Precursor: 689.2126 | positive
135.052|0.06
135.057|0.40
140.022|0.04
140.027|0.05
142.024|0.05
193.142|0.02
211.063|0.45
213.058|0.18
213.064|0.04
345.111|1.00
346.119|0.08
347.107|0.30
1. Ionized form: [2M+H]+
2. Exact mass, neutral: 344.1040
3. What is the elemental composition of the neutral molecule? C17H17ClN4O2
4. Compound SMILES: O=C(NCc1ccncc1)NC1CCN(c2ccc(Cl)cc2)C1=O
5. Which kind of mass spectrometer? Bruker timsTOF Pro 2
6. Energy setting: stepped 20/40/60 eV
